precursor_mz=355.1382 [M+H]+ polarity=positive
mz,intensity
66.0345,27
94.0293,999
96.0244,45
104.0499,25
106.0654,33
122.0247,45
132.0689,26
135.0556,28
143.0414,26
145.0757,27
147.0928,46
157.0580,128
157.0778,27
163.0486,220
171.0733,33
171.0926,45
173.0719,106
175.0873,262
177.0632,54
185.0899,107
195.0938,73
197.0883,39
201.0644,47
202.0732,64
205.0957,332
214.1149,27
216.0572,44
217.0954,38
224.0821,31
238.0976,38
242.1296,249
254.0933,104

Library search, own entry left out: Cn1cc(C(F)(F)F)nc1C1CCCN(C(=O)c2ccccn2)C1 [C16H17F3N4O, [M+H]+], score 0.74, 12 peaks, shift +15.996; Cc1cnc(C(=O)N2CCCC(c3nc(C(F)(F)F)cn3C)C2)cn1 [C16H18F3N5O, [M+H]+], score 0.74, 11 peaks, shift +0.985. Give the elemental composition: C16H17F3N4O2. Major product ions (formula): 254.0933 C14H12N3O2+; 205.0957 C9H12F3N2+; 201.0644 C9H8F3N2+; 177.0632 C7H8F3N2+; 163.0486 C6H6F3N2+. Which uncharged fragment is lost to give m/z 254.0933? C2H6F3N. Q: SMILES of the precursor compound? Cn1cc(C(F)(F)F)nc1C1CCCN(C(=O)c2cccc(=O)[nH]2)C1. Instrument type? Bruker timsTOF Pro 2. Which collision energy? 60 eV. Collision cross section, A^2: 174.7.
